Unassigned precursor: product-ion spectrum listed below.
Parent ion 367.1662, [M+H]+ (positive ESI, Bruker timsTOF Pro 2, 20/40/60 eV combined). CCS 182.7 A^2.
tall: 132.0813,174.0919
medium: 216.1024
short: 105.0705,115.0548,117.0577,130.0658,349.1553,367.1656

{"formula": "C21H22N2O4", "smiles": "O=C(C)N1CCc2ccccc2C1CC(=O)NCc1cccc(C(=O)O)c1"}
